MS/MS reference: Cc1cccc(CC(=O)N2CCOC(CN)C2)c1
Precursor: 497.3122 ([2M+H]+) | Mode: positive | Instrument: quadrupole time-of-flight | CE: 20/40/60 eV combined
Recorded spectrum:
<peaks>
88.076 (4)
105.071 (12)
117.103 (7)
137.061 (3)
190.121 (3)
232.134 (11)
249.160 (100)
</peaks>
